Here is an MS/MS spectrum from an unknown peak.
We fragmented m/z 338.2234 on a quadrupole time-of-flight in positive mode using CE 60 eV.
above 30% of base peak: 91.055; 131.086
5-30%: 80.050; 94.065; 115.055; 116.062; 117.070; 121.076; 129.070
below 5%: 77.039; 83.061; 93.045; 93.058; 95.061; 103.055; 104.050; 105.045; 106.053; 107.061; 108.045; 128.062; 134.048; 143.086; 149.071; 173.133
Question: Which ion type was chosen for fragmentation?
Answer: [M+H]+
Question: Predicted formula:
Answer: C21H27N3O
Question: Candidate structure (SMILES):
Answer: c1(C(C)C)ccc2c(c1)C(NC(=O)C1CC1c1cnn(C)c1)CCC2
